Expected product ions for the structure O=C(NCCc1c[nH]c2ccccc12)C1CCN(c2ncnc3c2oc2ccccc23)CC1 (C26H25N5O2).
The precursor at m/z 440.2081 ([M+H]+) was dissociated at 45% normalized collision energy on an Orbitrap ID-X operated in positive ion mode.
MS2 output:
big peaks (above 30% of base peak)	144.0802, 198.0658, 252.1130, 280.1082, 440.2081
mid-size peaks (5-30%)	224.0815, 297.1354
